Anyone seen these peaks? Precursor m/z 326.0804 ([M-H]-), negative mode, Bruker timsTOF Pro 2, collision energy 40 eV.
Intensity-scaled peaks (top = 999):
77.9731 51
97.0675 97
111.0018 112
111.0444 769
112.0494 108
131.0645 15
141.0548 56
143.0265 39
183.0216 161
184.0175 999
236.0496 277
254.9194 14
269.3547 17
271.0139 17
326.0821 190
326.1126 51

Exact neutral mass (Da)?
327.0874
What's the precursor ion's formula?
C15H17ClNO5-
Dominant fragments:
236.0496 C12H11ClNO2-, 184.0175 C8H7ClNO2-, 143.0265 C7H8ClO-, 141.0548 C7H9O3-, 111.0444 C6H7O2-, 111.0018 C6H4Cl-, 97.0675 C6H9O-
Formula:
C15H18ClNO5
Please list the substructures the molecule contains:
carboxylic acid; amide; methoxy; benzene ring; aryl chloride
SMILES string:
COc1ccc(C(=O)NC2(CC(=O)O)CCOCC2)c(Cl)c1
Give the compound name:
2-[4-(2-chloro-4-methoxybenzamido)oxan-4-yl]acetic acid
